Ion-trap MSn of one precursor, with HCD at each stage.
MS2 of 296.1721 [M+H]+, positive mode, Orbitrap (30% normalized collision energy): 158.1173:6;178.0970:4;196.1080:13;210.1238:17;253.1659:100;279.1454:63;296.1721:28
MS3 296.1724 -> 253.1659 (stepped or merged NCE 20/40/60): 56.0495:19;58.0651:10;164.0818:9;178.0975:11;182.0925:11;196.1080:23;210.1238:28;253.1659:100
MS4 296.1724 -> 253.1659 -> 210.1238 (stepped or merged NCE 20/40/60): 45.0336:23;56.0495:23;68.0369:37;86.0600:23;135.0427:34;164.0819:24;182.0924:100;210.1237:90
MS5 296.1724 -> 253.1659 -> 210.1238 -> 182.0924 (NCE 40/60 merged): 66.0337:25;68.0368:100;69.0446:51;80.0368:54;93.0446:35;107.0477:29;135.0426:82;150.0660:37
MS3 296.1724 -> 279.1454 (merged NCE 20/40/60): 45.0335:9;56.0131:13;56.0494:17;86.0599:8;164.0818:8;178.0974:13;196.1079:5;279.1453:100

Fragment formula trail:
C13H22N5O3+ -(CHNO)-> C12H21N4O2+ -(C2H5N)-> C10H16N3O2+ -(C2H4)-> C8H12N3O2+
C13H22N5O3+ -(H3N)-> C13H19N4O3+
Formula	C13H21N5O3
Name	4-[6-methoxy-2-(methoxymethyl)pyrimidin-4-yl]-1,4-diazepane-1-carboxamide
Smiles	COCc1nc(OC)cc(N2CCCN(C(N)=O)CC2)n1
